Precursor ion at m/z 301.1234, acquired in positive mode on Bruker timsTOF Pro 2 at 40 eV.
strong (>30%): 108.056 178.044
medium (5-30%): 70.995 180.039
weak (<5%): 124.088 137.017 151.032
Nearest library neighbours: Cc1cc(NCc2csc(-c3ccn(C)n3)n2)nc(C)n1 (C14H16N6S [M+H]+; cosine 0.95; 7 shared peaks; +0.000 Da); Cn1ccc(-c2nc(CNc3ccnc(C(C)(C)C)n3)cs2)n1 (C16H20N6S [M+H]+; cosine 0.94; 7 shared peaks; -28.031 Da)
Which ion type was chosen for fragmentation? [M+H]+
exact_mass_neutral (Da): 300.1157
Formulas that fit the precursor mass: C8H15F3N6O3 (+1.2 ppm), C14H16N6S (+1.4 ppm), C13H18ClFN4O (+2.7 ppm), C11H23ClFN2O2P (-2.8 ppm), C11H14F2N6O2 (+5.0 ppm); 41 CHNOPSFCl formulas within 10 ppm
Based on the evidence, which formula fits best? C14H16N6S
MS2 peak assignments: 178.044 C8H8N3S+; 124.088 C6H10N3+; 108.056 C5H6N3+
Best-matching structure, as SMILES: CCc1cc(NCc2csc(-c3ccn(C)n3)n2)ncn1
